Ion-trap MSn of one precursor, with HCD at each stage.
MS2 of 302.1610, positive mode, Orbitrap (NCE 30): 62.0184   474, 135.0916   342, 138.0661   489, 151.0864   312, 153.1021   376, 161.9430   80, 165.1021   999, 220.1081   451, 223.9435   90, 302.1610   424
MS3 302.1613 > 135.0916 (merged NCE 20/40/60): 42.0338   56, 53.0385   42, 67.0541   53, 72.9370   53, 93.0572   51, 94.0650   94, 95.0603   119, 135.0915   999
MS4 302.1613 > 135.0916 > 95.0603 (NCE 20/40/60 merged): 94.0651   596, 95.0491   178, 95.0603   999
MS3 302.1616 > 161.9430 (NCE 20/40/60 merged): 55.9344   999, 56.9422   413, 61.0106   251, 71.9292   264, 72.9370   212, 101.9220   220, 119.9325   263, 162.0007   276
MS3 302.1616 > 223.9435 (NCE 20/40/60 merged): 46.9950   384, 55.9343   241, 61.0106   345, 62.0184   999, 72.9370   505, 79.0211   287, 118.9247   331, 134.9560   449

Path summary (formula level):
C15H20N5O2+ -(C7H9N3O2)-> C8H11N2+ -(C3H4)-> C5H7N2+
- Name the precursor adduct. [M+H]+
- Assigned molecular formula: C15H19N5O2
- Tentative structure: Cc1nnccc1C(=O)NCC1(c2cnn(C)c2)CCCO1
